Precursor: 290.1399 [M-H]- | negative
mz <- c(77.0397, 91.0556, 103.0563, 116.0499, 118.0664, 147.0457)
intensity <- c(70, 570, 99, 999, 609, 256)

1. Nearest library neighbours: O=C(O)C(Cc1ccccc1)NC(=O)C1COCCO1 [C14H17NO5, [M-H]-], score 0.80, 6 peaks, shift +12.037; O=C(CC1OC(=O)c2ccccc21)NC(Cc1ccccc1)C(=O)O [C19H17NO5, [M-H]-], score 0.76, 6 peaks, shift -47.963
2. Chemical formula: C16H21NO4
3. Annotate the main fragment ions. 147.0457 C9H7O2-; 118.0664 C8H8N-; 116.0499 C8H6N-; 103.0563 C8H7-; 91.0556 C7H7-
4. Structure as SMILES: CC1CC(C)C(C(=O)NC(Cc2ccccc2)C(=O)O)O1
5. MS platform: Bruker timsTOF Pro 2
6. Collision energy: 60 eV
7. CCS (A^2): 169.7
